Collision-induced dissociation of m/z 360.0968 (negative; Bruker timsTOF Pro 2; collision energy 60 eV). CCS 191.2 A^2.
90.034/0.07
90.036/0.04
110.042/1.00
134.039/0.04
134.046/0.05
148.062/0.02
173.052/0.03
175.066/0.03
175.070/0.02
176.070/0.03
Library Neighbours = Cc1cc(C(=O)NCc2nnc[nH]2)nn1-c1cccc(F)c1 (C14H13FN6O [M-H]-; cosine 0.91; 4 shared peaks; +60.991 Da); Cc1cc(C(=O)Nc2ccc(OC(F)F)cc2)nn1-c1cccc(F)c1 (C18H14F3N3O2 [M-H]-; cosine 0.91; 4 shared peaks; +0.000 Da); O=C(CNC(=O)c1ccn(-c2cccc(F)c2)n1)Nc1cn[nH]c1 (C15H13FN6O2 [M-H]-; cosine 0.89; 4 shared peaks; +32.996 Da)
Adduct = [M-H]-
Neutral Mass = 361.1038
Formula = C18H14F3N3O2
Precursor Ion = C18H13F3N3O2-
Smiles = Cc1cc(C(=O)Nc2ccc(OC(F)F)cc2)nn1-c1ccc(F)cc1
